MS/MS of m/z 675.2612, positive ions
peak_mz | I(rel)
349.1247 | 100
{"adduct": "[2M+Na]+", "neutral_mass": "326.1354", "formula": "C15H17F3N4O", "instrument": "Bruker timsTOF Pro 2", "collision_energy": "20 eV", "ccs": "235.4"}
